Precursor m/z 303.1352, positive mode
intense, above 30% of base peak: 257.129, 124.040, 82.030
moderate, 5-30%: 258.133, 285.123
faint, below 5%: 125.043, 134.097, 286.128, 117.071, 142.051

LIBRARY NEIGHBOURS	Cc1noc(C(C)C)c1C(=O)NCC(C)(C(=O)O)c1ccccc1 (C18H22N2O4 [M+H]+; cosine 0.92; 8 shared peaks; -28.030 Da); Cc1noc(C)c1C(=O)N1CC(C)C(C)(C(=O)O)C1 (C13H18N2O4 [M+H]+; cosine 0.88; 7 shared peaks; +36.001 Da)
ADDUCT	[M+H]+
CANDIDATE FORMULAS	C19H17F3 (-1.0 ppm), C14H15FN6O (-4.0 ppm), C8H23ClN6O2S (-4.1 ppm), C16H18N2O4 (+4.2 ppm); 38 CHNOPSFCl formulas within 10 ppm
FORMULA	C16H18N2O4
PRECURSOR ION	C16H19N2O4+
FRAGMENTS	285.123 C16H17N2O3+, 257.129 C15H17N2O2+, 134.097 C9H12N+, 124.040 C6H6NO2+, 82.030 C4H4NO+
SMILES	Cc1noc(C)c1C(=O)NCC(C)(C(=O)O)c1ccccc1
INSTRUMENT	Bruker timsTOF Pro 2
COLLISION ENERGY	20/40/60 eV combined
CCS	165.6
